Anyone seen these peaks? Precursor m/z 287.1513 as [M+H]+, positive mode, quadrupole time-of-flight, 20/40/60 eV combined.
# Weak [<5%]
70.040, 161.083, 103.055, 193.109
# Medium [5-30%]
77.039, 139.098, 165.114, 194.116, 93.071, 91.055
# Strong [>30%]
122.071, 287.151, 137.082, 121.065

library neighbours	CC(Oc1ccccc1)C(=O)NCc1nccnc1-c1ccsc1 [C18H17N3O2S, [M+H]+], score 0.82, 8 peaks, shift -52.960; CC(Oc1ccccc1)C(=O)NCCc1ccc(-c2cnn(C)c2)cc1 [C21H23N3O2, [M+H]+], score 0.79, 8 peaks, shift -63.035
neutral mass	286.1430
formula	C15H18N4O2
fragments	194.116 C11H16NO2+, 165.114 C8H13N4+, 139.098 C6H11N4+, 137.082 C6H9N4+, 122.071 C6H8N3+, 121.065 C8H9O+, 93.071 C7H9+, 77.039 C6H5+
rdbe	9
smiles	CC(Oc1ccccc1)C(=O)NC1CCCn2ncnc21
